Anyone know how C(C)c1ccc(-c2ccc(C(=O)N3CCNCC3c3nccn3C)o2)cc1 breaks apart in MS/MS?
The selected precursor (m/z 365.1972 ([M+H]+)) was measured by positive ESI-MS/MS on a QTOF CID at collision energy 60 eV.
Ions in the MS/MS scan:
BEGIN PEAKS
83.061;7 C4H7N2+
97.077;9 C5H9N2+
107.061;3 C6H7N2+
109.077;2 C6H9N2+
127.055;2 C10H7+
128.062;18 C10H8+
143.086;100 C11H11+
199.076;18 C13H11O2+
END PEAKS
CCS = 196.4
